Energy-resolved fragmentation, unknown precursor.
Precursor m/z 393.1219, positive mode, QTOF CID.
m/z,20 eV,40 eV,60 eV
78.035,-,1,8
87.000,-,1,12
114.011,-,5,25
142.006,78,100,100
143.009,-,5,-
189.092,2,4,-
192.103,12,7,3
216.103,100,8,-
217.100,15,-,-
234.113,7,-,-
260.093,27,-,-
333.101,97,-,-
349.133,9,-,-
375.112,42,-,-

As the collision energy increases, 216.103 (C13H14NO2+) gives way to 142.006 (C6H5ClNO+) as the dominant ion.
- Which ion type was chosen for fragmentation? [M+H]+
- Peak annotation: 375.112 C19H20ClN2O4+, 333.101 C17H18ClN2O3+, 260.093 C14H14NO4+, 216.103 C13H14NO2+, 192.103 C11H14NO2+, 142.006 C6H5ClNO+, 114.011 C5H5ClN+
- What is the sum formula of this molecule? C19H21ClN2O5
- Report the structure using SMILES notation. COc1cc2c(cc1OC)C(CC(=O)O)N(C(=O)c1cc(Cl)cn1C)CC2
